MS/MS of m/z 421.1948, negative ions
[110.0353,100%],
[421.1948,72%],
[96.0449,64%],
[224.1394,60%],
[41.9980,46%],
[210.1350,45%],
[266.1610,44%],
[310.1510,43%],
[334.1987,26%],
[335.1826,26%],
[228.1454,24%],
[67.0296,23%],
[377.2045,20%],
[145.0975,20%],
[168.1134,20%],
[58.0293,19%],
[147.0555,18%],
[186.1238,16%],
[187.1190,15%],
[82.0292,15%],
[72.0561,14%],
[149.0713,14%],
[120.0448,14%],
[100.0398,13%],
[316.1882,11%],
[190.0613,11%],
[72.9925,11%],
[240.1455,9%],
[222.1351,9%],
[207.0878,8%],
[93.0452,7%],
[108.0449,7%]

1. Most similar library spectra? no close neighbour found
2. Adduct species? [M-H]-
3. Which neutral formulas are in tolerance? C13H30F3N6O4P (+0.6 ppm), C17H26N8O5 (-1.3 ppm), C25H27F5 (-2.9 ppm), C19H35ClN2O4S (+3.5 ppm); 57 CHNOPSFCl formulas within 5 ppm
4. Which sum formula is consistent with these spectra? C17H26N8O5
5. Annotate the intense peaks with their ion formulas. 224.1394 C11H18N3O2-; 110.0353 C4H4N3O-; 96.0449 C5H6NO-
6. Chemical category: Organic acids and derivatives / Carboxylic acids and derivatives
7. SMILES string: CN(CCC(N)CC(=O)NC1C=CC(n2ccc(N)nc2=O)OC1C(=O)O)C(=N)N
8. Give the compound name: Blasticidin S
9. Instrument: Orbitrap ID-X
10. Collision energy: stepped or merged NCE 20/30/60
